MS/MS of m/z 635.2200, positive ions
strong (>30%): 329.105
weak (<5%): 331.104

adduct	[2M+Na]+
formula	C14H18N4O2S
precursor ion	C28H36N8NaO4S2+
instrument	Bruker timsTOF Pro 2
collision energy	20 eV
ccs	263.1
